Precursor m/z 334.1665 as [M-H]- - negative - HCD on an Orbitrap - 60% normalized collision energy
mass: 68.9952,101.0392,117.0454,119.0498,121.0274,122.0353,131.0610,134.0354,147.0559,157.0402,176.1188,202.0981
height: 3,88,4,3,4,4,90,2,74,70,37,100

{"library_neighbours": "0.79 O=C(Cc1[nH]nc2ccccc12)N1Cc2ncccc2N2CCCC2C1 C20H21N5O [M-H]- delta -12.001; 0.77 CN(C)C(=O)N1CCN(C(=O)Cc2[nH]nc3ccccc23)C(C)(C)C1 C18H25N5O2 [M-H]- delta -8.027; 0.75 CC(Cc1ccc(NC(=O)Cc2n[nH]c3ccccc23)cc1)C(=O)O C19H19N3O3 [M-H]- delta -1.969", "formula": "C19H21N5O", "precursor_ion": "C19H20N5O-", "fragments": "202.0981 C11H12N3O-; 176.1188 C10H14N3-; 157.0402 C9H5N2O-; 131.0610 C8H7N2-; 122.0353 C5H4N3O-; 121.0274 C5H3N3O-; 117.0454 C7H5N2-", "rdbe": "12", "smiles": "O=C(Cc1[nH]nc2ccccc12)Nc1cc(C2CC3CCC2C3)[nH]n1"}
